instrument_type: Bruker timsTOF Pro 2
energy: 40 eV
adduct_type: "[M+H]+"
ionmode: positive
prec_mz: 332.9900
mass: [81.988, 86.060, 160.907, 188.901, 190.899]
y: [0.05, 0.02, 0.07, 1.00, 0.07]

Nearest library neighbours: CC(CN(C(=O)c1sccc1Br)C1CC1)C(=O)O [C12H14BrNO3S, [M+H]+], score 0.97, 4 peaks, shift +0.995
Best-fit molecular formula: C11H13BrN2O3S
What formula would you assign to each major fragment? 188.901 C5H2BrOS+; 160.907 C4H2BrS+; 81.988 C4H2S+
What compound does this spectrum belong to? 4-(5-bromothiophene-3-carbonyl)-N-methylmorpholine-2-carboxamide
Structure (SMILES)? CNC(=O)C1CN(C(=O)c2csc(Br)c2)CCO1
